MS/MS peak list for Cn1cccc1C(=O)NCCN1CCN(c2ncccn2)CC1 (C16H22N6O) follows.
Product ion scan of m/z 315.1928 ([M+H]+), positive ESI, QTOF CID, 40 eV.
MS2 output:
Big peaks (> 30 %): 108.0449 [C6H6NO+] / 151.0870 [C8H11N2O+]
Mid-size peaks (5–30 %): 122.0717 [C6H8N3+] / 148.0874 [C8H10N3+]
Small peaks (≤ 5 %): 80.0500 [C5H6N+]
Ion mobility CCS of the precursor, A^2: 178.0
